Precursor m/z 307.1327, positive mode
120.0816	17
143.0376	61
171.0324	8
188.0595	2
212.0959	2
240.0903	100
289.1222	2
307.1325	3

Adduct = [M+H]+
Formula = C15H19ClN4O
Precursor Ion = C15H20ClN4O+
Fragments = 240.0903 C11H15ClN3O+, 171.0324 C7H8ClN2O+, 143.0376 C6H8ClN2+, 120.0816 C8H10N+
Smiles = Cc1nn(CC(=O)N2CCCC2c2ccc[nH]2)c(C)c1Cl
Instrument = Bruker timsTOF Pro 2
Collision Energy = 20 eV
Ccs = 169.6
